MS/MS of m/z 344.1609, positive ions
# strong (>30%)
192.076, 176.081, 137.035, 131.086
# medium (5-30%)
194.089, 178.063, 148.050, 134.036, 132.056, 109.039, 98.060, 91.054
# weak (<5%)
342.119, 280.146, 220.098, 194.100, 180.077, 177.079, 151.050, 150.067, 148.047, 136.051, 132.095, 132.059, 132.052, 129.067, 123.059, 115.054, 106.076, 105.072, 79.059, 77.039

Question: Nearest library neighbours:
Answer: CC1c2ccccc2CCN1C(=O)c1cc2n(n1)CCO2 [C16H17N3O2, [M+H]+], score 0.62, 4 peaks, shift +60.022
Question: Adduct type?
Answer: [M+H]+
Question: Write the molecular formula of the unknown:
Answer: C18H21N3O4
Question: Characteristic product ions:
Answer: 91.054 = benzyl/tropylium
Question: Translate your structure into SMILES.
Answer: Cn1ncc(C(=O)O)c1C(=O)N1CCOC(CCc2ccccc2)C1
Question: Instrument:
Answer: Bruker timsTOF Pro 2
Question: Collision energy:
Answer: 40 eV
Question: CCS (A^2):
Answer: 174.8
